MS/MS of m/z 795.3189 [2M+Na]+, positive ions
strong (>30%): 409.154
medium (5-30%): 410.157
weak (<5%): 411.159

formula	C21H23FN2O4
fragments	409.154 C21H23FN2NaO4+
rdbe	11
instrument	Bruker timsTOF Pro 2
collision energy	20 eV
ccs	267.8
